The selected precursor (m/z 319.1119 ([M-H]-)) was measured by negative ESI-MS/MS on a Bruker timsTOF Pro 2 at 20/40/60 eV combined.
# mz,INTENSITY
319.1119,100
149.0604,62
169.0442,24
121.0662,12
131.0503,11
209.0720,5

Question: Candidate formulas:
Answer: C16H20N2O3S (-0.9 ppm), C11H23F2O6P (-2.7 ppm), C17H21O4P (+4.5 ppm), C13H18F6O2 (-6.0 ppm), C14H25O4PS (-6.1 ppm); 55 CHNOPSFCl formulas within 10 ppm
Question: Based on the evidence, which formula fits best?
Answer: C16H20N2O3S
Question: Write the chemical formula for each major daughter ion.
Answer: 169.0442 C7H9N2OS-; 149.0604 C9H9O2-; 131.0503 C9H7O-; 121.0662 C8H9O-
Question: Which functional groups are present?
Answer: amide, phenol, alcohol, benzene ring, thiazole
Question: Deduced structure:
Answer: CC(C)c1nc(C(=O)NC(CO)Cc2ccc(O)cc2)cs1
